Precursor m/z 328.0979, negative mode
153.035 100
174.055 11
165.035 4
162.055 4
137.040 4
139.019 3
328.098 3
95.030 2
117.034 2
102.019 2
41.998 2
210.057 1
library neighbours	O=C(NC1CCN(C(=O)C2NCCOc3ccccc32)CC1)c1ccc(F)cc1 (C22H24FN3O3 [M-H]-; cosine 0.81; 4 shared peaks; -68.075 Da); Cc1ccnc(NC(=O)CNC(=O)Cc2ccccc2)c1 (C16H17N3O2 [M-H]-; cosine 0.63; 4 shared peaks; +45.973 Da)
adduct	[M-H]-
formula	C18H16FNO4
smiles	O=C(Cc1ccccc1)NCC(=O)OCC(=O)c1ccc(F)cc1
instrument	Orbitrap ID-X
collision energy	NCE 20
